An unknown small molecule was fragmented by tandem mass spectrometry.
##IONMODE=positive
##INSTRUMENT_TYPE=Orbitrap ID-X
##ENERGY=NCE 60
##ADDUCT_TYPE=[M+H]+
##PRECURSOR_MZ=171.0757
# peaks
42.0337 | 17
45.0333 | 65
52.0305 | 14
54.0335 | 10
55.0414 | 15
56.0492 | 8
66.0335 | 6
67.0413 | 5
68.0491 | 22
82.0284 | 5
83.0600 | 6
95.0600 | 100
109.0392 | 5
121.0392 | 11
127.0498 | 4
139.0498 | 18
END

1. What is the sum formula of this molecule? C7H10N2O3
2. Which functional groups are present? carboxylic acid, methoxy, pyrazole
3. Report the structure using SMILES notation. COCc1nn(C)cc1C(=O)O
